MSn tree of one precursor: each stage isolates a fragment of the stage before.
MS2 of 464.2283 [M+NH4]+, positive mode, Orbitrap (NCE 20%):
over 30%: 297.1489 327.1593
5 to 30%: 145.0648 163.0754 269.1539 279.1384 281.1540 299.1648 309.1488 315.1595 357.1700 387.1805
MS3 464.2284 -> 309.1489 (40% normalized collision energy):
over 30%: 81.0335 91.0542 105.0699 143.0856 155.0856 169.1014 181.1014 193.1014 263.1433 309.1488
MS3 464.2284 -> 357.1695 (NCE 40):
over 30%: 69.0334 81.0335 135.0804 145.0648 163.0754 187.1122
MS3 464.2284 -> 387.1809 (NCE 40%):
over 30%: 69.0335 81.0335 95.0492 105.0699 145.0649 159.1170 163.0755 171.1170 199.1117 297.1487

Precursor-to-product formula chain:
C24H34NO8+ -(C4H13NO5)-> C20H21O3+
C24H34NO8+ -(C3H9NO3)-> C21H25O5+
C24H34NO8+ -(C2H7NO2)-> C22H27O6+
Question: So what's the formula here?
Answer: C24H30O8
Question: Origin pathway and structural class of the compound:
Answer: Terpenoids / Diterpenoids / Colensane and Clerodane diterpenoids
Question: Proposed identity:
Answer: Gnaphalidin
Question: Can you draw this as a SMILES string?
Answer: CC(=O)OCC12C(=O)CC(C)C3(CC(c4ccoc4)OC3OC(C)=O)C1CCCC21CO1
